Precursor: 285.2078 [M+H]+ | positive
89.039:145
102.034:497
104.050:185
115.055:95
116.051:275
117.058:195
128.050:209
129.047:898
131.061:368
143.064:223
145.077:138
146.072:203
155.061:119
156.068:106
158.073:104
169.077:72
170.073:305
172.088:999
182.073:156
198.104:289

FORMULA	C17H24N4
GROUPS	tertiary amine, benzene ring, piperazine
SMILES	CCC(C)CN1CCN(c2nncc3ccccc23)CC1
INSTRUMENT	Bruker timsTOF Pro 2
COLLISION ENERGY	60 eV
CCS	167.2
